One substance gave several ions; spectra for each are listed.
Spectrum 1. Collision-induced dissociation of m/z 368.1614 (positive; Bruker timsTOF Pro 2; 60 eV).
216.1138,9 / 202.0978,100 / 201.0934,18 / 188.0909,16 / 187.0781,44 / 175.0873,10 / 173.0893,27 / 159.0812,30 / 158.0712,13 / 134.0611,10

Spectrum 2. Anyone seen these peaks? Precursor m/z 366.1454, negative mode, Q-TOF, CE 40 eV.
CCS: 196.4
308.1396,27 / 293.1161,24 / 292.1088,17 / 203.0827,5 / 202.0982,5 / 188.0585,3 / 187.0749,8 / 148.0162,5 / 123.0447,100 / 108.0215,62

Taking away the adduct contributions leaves 367.1541 from 368.1614 as [M+H]+; 367.1527 from 366.1454 as [M-H]-.
1. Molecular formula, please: C20H21N3O4
2. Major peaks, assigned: from the [M-H]- precursor, 308.1396 C18H18N3O2-; 292.1088 C17H14N3O2-; 202.0982 C11H12N3O-; 123.0447 C7H7O2-
3. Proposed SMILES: COc1cccc(OCC(=O)Nc2cc(-c3cccc(OC)c3)nn2C)c1
